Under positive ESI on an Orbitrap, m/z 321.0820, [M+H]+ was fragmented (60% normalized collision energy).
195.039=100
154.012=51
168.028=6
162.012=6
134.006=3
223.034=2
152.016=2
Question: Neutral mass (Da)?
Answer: 320.0743
Question: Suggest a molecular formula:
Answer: C14H13FN4O2S
Question: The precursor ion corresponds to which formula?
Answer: C14H14FN4O2S+
Question: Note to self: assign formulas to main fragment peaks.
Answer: 195.039 C9H8FN2S+, 154.012 C7H5FNS+, 134.006 C7H4NS+
Question: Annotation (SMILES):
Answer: Cc1cc(NC(=O)CN(C)c2nc3c(F)cccc3s2)no1
